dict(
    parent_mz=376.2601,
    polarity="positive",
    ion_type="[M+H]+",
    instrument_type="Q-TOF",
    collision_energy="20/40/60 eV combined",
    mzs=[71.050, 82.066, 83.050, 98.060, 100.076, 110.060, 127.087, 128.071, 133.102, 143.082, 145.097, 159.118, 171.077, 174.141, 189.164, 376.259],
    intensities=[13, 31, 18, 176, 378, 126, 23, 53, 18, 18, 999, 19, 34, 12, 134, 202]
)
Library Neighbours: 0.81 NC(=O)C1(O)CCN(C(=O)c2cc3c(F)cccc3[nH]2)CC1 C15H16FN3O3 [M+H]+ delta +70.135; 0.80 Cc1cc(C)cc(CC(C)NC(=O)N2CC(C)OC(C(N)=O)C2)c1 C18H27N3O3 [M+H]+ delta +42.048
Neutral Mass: 375.2522
Formula: C21H33N3O3
Smiles: O=C(NCCc1c(C)cc(C(C)(C)C)cc1C)N1CCC(O)(C(N)=O)CC1
Name: N1-[2-(4-tert-butyl-2,6-dimethylphenyl)ethyl]-4-hydroxypiperidine-1,4-dicarboxamide
